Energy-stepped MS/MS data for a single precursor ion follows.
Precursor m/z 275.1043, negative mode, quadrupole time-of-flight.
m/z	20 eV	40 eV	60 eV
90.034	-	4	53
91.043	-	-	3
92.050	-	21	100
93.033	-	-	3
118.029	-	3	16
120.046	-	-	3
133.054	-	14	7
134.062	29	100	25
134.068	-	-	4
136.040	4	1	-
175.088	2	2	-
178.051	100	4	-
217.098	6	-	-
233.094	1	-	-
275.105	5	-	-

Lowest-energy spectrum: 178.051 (C9H8NO3-) on top. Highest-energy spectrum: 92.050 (C6H6N-) on top.
ADDUCT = [M-H]-
FORMULA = C14H16N2O4
SMILES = C=CCNC(=O)COC(=O)c1cccc(NC(C)=O)c1
